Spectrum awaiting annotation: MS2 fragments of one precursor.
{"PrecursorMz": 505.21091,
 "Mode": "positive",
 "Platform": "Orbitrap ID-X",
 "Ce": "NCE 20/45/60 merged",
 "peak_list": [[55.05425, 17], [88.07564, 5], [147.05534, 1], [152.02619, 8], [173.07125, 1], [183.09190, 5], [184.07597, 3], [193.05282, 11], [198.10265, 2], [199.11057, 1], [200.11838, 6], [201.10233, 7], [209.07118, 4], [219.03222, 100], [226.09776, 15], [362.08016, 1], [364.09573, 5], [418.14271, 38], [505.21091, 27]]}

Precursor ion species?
[M+H]+
What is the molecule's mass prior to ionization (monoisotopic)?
504.2041
Top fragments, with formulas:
418.14271 C23H21ClN5O+; 364.09573 C19H15ClN5O+; 226.09776 C13H12N3O+; 219.03222 C11H8ClN2O+; 200.11838 C12H14N3+; 193.05282 C10H10ClN2+; 88.07564 C4H10NO+; 55.05425 C4H7+
Write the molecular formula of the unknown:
C27H29ClN6O2
Is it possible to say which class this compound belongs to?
Benzenoids > Benzene and substituted derivatives > Anilides
Please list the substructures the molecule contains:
amide; tertiary amine; aniline nitrogen; nitrile; benzene ring; piperidine; morpholine
Predicted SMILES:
Cc1c(C(=O)Nc2ccc(N3CCC(N4CCOCC4)CC3)c(C#N)c2)cnn1-c1ccc(Cl)cc1
